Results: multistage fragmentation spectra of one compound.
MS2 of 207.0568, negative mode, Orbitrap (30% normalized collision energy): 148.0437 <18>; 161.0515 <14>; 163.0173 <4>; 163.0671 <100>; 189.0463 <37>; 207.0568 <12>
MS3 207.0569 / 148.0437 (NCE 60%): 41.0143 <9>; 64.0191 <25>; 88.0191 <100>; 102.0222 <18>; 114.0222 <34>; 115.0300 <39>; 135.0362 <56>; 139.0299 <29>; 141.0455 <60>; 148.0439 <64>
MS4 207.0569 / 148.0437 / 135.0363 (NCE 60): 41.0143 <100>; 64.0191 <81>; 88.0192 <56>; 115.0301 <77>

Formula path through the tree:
C10H8FN2O2-, minus C2H3O2 gives C8H5FN2-, minus CH gives C7H4FN2-
ADDUCT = [M-H]-
FORMULA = C10H9FN2O2
SMILES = O=C(O)CCc1nc2c(F)cccc2[nH]1
